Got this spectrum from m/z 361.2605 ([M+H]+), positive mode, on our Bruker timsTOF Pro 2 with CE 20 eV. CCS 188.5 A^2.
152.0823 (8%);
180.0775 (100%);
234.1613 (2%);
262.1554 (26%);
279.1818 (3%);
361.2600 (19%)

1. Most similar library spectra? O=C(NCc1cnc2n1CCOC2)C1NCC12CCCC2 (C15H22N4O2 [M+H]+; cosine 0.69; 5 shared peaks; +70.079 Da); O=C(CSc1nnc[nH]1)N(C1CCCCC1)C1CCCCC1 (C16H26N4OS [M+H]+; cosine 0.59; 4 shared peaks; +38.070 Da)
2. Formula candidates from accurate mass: C17H33FN4O3 (-1.2 ppm), C20H32N4O2 (+1.9 ppm), C19H36O6 (+5.6 ppm), C15H30F2N8 (-8.1 ppm), C17H33F5N2 (-8.8 ppm); 18 CHNOPSFCl formulas within 10 ppm
3. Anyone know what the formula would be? C20H32N4O2
4. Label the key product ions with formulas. 262.1554 C14H20N3O2+; 180.0775 C8H10N3O2+; 152.0823 C7H10N3O+
5. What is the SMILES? CCN(CC(=O)N1CCCCCC1)C(=O)c1ccn(C2CCCCC2)n1
6. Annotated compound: N-[2-(azepan-1-yl)-2-oxoethyl]-1-cyclohexyl-N-ethyl-1H-pyrazole-3-carboxamide
